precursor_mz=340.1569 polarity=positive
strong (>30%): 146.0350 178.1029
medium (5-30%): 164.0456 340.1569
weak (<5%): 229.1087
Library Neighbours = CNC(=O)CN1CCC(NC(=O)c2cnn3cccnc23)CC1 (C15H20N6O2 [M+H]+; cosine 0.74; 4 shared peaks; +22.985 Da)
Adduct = [M+H]+
Candidate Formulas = C18H18FN5O (+0.3 ppm), C20H22ClN3 (-1.8 ppm), C15H19F2N5O2 (-3.1 ppm), C13H18F5N5 (+4.1 ppm), C16H23FN3O2P (-4.6 ppm); 21 CHNOPSFCl formulas within 5 ppm
Formula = C18H18FN5O
Fragments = 229.1087 C12H13N4O+, 178.1029 C11H13FN+, 146.0350 C7H4N3O+
Groups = amide, aniline nitrogen, benzene ring, piperidine, pyrazole, pyrimidine, aryl fluoride
Smiles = O=C(NC1CCCN(c2ccccc2F)C1)c1cnn2cccnc12
Instrument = Orbitrap ID-X
Collision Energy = 30% (normalized)
